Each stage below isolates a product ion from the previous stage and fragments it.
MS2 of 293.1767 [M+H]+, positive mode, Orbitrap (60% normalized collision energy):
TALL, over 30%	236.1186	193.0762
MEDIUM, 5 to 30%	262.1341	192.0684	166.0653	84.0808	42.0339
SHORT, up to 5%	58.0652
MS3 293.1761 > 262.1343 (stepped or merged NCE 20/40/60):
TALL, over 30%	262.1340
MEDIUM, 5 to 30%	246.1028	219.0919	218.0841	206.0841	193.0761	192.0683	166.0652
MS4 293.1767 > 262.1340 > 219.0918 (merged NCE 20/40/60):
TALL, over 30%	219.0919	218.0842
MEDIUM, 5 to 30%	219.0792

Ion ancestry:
C18H21N4+ -(CH5N)-> C17H16N3+ -(C2H5N)-> C15H11N2+
Question: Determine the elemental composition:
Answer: C18H20N4
Question: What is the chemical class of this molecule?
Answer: Organoheterocyclic compounds > Benzodiazepines > Dibenzodiazepines
Question: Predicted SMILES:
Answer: CN1CCN(C2=Nc3ccccc3Nc3ccccc32)CC1
Question: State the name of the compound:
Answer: Deschloroclozapine
